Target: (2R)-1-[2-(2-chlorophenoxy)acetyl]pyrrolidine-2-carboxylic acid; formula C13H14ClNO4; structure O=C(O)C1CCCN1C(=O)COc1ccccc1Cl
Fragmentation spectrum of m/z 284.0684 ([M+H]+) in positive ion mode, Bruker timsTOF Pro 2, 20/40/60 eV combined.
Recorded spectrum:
tall (> 30 %): [111.001 141.011 210.069 238.064]
medium (5–30 %): [70.067 75.024 77.040 112.077 113.016 128.071 284.069]
short (≤ 5 %): [83.074]
CCS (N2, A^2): 161.3
